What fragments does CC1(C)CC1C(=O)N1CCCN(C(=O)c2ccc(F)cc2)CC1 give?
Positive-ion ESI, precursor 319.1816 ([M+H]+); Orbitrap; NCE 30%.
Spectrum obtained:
strong (>30%): 97.0645 223.1239
medium (5-30%): 69.0696 123.0239 180.0817
weak (<5%): 79.0540 319.1811
